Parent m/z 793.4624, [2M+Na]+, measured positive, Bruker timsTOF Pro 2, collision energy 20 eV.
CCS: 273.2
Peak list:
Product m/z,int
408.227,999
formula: C22H31N3O3
